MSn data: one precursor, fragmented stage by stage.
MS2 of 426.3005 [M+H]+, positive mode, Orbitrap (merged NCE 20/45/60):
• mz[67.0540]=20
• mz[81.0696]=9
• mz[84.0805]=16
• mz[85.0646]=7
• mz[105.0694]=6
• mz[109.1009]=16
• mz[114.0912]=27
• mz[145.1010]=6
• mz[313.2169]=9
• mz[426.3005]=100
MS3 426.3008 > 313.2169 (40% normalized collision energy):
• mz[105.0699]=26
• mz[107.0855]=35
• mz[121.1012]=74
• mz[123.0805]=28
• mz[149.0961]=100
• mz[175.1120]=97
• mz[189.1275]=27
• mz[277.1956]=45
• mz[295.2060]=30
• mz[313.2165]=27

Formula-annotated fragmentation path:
C27H40NO3+ -(C6H11NO)-> C21H29O2+
Question: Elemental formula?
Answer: C27H39NO3
Question: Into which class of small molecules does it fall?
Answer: Steroidal alkaloids
Question: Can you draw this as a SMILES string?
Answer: CC1=C2C(=O)C3C(CC=C4CC(O)CCC43C)C2CCC12OC1CC(C)CNC1C2C
Question: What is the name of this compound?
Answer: Jervine
